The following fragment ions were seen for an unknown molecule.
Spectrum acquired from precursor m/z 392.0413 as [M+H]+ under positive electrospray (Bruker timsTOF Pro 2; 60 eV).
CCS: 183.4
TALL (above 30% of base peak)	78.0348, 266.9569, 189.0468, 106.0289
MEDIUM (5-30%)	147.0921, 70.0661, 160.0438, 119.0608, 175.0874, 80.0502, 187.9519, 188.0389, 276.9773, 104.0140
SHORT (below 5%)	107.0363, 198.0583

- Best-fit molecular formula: C17H15BrFN3O2
- What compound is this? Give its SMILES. O=C(Nc1ccc(F)cc1Br)c1cccc(C(=O)N2CCCC2)n1
